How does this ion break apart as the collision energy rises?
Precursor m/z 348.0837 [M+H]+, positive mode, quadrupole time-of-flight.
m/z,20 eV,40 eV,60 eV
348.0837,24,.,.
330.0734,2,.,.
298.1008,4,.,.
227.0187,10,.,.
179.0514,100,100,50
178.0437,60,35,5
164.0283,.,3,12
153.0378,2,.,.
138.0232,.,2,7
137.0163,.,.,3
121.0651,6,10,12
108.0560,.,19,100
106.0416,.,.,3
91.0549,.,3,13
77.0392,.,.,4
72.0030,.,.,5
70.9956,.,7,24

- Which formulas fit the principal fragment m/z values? 178.0437 C8H8N3S+, 164.0283 C7H6N3S+, 121.0651 C8H9O+, 91.0549 C7H7+
- What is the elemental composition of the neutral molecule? C16H17N3O2S2
- Propose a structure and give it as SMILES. COc1cccc(CS(=O)Cc2csc(-c3cnn(C)c3)n2)c1
